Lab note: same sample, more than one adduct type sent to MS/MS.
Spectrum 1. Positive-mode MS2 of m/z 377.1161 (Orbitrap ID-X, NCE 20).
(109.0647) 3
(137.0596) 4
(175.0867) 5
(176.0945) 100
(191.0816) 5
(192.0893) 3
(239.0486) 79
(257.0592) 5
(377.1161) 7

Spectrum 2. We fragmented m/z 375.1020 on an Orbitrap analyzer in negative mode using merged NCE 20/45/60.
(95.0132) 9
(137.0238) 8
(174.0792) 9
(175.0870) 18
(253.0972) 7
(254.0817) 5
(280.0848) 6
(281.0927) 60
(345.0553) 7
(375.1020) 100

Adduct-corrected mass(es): 376.1088 from 377.1161 as [M+H]+, 376.1093 from 375.1020 as [M-H]-.
1. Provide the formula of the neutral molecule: C18H20N2O5S
2. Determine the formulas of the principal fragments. from the [M+H]+ precursor, 239.0486 C10H11N2O3S+, 176.0945 C10H12N2O+, 175.0867 C10H11N2O+, 137.0596 C8H9O2+
3. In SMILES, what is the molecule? COc1ccc(OC)c(S(=O)(=O)Nc2cccc(N3CCCC3=O)c2)c1
